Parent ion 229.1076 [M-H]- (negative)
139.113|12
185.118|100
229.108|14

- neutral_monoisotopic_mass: 230.1154
- what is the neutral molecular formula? C11H18O5
- Give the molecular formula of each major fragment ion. 185.118 C10H17O3-; 139.113 C9H15O-
- Neutral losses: CO2 (carbon dioxide) to 185.118
- 2D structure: C=C(C(=O)O)C(CCCCCCO)C(=O)O
- Which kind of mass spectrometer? Orbitrap ID-X, MSn scans merged into one pseudo-MS2
- Energy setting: stepped or merged NCE 20/30/40/60
